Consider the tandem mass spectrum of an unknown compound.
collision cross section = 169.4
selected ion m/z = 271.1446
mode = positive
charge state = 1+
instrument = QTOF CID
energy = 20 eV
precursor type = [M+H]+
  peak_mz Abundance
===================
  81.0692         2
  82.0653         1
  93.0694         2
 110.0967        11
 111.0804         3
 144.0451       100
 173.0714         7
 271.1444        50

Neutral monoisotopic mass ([M+H]+): 271.1446 - 1.0073 = 270.1373 Da
Formula: C16H18N2O2, +1.8 ppm, RDBE 9 (one of 20 candidates at 10 ppm).
MS2 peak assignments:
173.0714 C10H9N2O+, loss of C6H10O
144.0451 C9H6NO+, loss of C7H13NO
111.0804 C7H11O+, loss of C9H8N2O
110.0967 C7H12N+, loss of C9H7NO2
Q: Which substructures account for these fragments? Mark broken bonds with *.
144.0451 *C(=O)c1ccc(C)c(C#N)c1
111.0804 *CC(C*)C1CCOC1
Formula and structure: C16H18N2O2; Cc1ccc(C(=O)N2CC(C3CCOC3)C2)cc1C#N
